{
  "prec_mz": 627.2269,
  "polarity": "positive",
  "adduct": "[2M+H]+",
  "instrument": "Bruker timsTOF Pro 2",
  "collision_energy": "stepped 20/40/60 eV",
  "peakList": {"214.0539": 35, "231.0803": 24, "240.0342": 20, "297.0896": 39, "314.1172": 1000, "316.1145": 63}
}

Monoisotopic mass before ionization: 313.1096
Which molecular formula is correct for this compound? C13H19N3O4S
Double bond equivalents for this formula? 6
Proposed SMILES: C=CCNC(=O)NCCc1ccc(OC)c(S(N)(=O)=O)c1
Compound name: 1-[2-(4-methoxy-3-sulfamoylphenyl)ethyl]-3-(prop-2-en-1-yl)urea
